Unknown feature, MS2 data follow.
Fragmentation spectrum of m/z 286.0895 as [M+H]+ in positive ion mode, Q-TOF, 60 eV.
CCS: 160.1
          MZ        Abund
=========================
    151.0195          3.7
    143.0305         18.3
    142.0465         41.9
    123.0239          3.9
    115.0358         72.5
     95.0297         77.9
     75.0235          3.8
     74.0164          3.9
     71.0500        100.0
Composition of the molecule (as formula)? C13H13F2NO4
What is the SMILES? O=C(NC(C(=O)O)c1cc(F)ccc1F)C1CCCO1
